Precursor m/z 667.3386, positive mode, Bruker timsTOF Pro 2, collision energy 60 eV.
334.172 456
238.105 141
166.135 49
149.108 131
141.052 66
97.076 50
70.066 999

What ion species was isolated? [2M+H]+. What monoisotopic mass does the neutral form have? 333.1653. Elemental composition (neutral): C18H21F2N3O. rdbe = 9. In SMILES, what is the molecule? Cc1cc(F)c(CC(=O)N2CCCC2c2c(C)n[nH]c2C)cc1F.
